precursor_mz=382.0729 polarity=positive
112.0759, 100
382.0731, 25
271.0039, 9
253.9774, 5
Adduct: [M+H]+
Candidate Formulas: C14H16N5O4PS (-1.1 ppm), C17H17Cl2N3O3 (+2.4 ppm), C13H21Cl2F3NO2P (+4.5 ppm), C10H22Cl2N3O6P (+8.6 ppm), C17H20NO3PS2 (+8.9 ppm); 160 CHNOPSFCl formulas within 10 ppm
Formula: C17H17Cl2N3O3
Smiles: Cc1oc(-c2ccc(Cl)c(Cl)c2)nc1C(=O)NC1CCN(C)C(=O)C1
Instrument: Bruker timsTOF Pro 2
Collision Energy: 20 eV
Ccs: 196.7
